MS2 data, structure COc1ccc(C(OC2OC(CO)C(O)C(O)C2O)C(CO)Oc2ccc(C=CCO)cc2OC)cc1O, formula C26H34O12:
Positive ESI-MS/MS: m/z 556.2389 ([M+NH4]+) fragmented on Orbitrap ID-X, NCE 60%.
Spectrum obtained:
91.054 ... 63 "C7H7+"; 103.054 ... 23 "C8H7+"; 105.033 ... 14 "C7H5O+"; 105.070 ... 28 "C8H9+"; 107.049 ... 10 "C7H7O+"; 109.065 ... 16 "C7H9O+"; 119.049 ... 100 "C8H7O+"; 131.049 ... 40 "C9H7O+"; 133.065 ... 22 "C9H9O+"; 137.060 ... 97 "C8H9O2+"; 147.044 ... 33 "C9H7O2+"; 151.075 ... 22 "C9H11O2+"; 161.060 ... 25 "C10H9O2+"; 162.068 ... 12 "C10H10O2+"; 175.075 ... 14 "C11H11O2+"; 219.081 ... 10
